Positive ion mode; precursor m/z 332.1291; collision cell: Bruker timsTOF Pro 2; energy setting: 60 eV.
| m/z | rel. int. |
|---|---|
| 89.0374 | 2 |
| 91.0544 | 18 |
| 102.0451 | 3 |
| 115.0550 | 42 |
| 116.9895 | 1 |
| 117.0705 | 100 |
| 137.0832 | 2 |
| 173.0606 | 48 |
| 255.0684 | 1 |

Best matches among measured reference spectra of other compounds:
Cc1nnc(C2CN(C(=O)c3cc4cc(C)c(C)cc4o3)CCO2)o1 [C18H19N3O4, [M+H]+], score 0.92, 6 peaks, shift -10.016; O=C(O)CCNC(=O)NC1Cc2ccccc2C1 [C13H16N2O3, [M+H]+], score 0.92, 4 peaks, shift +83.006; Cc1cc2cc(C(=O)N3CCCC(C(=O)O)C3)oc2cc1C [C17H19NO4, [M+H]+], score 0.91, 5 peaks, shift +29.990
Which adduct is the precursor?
[M+H-NH3]+
Formulas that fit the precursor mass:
C12H22FN6O3P (+2.5 ppm), C21H20N2O3 (+2.8 ppm), C9H26FN6O3PS (-7.2 ppm), C13H27F3N2OS2 (-9.5 ppm); 69 CHNOPSFCl formulas within 10 ppm
Give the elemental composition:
C21H20N2O3
Top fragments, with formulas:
173.0606 C11H9O2+; 117.0705 C9H9+; 115.0550 C9H7+; 102.0451 C8H6+; 91.0544 C7H7+
Indicative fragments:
91.0544 = benzyl/tropylium
Substructures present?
amide; benzene ring; furan
Inferred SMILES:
Cc1cc2cc(C(=O)N3Cc4ccccc4CC3C(N)=O)oc2cc1C
What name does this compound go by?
(3S)-2-(5,6-dimethyl-1-benzofuran-2-carbonyl)-1,2,3,4-tetrahydroisoquinoline-3-carboxamide
